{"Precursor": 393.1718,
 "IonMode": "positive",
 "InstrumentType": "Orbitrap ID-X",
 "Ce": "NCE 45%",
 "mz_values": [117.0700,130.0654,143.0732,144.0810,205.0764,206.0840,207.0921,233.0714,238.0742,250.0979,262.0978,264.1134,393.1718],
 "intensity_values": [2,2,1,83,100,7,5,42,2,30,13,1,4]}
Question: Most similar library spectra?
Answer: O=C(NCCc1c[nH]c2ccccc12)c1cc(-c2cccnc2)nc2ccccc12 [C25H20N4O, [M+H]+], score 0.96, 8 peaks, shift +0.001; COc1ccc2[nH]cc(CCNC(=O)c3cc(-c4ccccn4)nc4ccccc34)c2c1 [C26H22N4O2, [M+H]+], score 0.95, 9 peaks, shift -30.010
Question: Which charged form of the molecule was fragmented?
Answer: [M+H]+
Question: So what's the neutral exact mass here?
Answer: 392.1637
Question: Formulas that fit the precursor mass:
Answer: C25H20N4O (+2.1 ppm), C12H27F2N4O6P (+2.3 ppm), C18H30Cl2F4 (-3.9 ppm); 56 CHNOPSFCl formulas within 5 ppm
Question: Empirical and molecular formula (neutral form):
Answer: C25H20N4O
Question: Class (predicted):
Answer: Quinolines and derivatives / Quinoline carboxamides
Question: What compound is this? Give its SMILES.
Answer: O=C(NCCc1c[nH]c2ccccc12)c1cc(-c2ccccn2)nc2ccccc12
